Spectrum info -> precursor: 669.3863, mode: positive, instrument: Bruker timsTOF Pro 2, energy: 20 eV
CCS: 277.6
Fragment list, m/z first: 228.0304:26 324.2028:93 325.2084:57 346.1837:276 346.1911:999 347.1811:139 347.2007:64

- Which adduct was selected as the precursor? [2M+Na]+
- What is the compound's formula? C20H25N3O
